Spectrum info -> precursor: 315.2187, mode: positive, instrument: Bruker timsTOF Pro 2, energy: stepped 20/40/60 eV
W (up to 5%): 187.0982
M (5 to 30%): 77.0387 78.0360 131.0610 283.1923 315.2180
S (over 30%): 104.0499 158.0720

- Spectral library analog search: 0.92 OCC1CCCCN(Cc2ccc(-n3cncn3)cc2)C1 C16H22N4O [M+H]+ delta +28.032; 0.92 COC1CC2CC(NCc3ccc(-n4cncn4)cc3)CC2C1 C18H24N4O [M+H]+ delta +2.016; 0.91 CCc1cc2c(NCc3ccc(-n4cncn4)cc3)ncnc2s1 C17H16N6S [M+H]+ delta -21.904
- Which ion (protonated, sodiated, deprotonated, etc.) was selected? [M+H]+
- Candidate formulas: C15H27FN4O2 (-1.2 ppm), C10H28ClFN8 (+1.5 ppm), C18H26N4O (+2.4 ppm), C11H23FN10 (+7.3 ppm); 13 CHNOPSFCl formulas within 10 ppm
- Determine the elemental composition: C18H26N4O
- What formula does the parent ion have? C18H27N4O+
- Top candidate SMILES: c1(CNCC(OC)C2CCCCC2)ccc(-n2cncn2)cc1
